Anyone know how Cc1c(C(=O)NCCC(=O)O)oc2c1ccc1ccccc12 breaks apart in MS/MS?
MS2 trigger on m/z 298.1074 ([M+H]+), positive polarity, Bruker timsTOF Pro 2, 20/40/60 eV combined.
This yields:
strong (>30%): 209.0604 153.0704
medium (5-30%): 152.0624 280.0973 151.0544
weak (<5%): 165.0702 298.1078
Collision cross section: 169.9
